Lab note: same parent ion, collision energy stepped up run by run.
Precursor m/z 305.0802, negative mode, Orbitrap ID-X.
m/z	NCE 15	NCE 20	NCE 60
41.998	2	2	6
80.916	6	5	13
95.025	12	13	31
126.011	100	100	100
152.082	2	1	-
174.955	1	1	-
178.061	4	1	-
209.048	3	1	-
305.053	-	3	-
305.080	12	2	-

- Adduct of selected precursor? [M-H]-
- Label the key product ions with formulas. 95.025 C4H3N2O-
- What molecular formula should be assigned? C14H15ClN4O2
- What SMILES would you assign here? O=C(NCCCn1ncccc1=O)Nc1ccc(Cl)cc1
